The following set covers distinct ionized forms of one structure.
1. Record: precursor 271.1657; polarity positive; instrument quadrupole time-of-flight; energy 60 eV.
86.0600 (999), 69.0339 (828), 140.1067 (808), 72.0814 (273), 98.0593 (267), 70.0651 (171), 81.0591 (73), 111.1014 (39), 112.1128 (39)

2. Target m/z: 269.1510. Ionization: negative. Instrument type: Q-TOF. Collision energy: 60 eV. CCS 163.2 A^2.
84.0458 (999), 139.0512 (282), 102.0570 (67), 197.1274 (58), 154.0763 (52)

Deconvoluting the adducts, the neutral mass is 270.1584 from 271.1657 as [M+H]+, 270.1583 from 269.1510 as [M-H]-.
1. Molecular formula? C13H22N2O4
2. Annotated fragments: from the [M-H]- precursor, 154.0763 C7H10N2O2-; 139.0512 C6H7N2O2-; 102.0570 C4H8NO2-; 84.0458 C4H6NO-
3. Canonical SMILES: CC(C)C(C(=O)N(C)CCC(=O)O)N1CCCC1=O
4. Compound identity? 3-[N,3-dimethyl-2-(2-oxopyrrolidin-1-yl)butanamido]propanoic acid
